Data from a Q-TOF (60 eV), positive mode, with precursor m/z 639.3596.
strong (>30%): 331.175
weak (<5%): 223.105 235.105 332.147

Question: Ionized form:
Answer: [2M+Na]+
Question: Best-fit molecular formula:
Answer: C15H24N4O3
Question: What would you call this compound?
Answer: N-[(1,5-dimethyl-1H-pyrazol-4-yl)methyl]-2-(3-methoxy-2-oxoazepan-1-yl)acetamide
Question: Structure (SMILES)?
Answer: COC1CCCCN(CC(=O)NCc2cnn(C)c2C)C1=O
